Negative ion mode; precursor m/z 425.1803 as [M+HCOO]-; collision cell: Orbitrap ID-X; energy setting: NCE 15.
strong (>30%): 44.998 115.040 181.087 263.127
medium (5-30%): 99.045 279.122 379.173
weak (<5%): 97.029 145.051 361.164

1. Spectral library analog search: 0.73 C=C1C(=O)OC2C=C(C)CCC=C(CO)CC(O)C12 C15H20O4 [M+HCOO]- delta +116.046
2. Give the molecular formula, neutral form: C20H28O7
3. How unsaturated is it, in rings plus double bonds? 7
4. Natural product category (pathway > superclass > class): Terpenoids; Sesquiterpenoids
5. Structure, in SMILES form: O=C1C(CO)=CC(OC(=O)C(C)=CC)C(C(C)C)C1OC(=O)C(C)=CCO
6. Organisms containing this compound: Sphaeranthus confertifolius
